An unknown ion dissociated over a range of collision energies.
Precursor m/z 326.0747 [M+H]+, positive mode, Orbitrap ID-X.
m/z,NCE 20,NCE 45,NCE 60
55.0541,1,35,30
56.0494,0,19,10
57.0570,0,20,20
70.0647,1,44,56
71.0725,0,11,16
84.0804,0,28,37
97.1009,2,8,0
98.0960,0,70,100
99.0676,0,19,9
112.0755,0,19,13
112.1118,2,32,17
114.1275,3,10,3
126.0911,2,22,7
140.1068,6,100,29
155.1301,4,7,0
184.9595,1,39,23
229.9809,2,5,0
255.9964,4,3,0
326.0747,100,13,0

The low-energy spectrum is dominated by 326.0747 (C15H21BrNO2+), the high-energy spectrum by 98.0960 (C6H12N+).
fragments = 184.9595 C7H6BrO+, 140.1068 C8H14NO+, 126.0911 C7H12NO+, 114.1275 C7H16N+, 112.1118 C7H14N+, 112.0755 C6H10NO+, 99.0676 C5H9NO+, 98.0960 C6H12N+
formula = C15H20BrNO2
smiles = CC1CCCC(C)N1C(=O)COc1ccc(Br)cc1
